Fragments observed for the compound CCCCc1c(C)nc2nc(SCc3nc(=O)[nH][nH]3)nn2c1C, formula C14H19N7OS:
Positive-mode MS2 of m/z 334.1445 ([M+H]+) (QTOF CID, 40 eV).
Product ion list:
mid-size peaks: 161.0830 [C8H9N4+]; 190.1346; 193.0551 [C8H9N4S+]; 194.0620; 205.1454 [C11H17N4+]; 210.1065; 236.1101 | big peaks: 237.1176 [C11H17N4S+]
Collision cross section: 183.2
